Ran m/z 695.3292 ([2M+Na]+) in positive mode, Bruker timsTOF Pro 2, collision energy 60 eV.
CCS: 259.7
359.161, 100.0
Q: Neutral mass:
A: 336.1699
Q: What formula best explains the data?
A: C18H20N6O
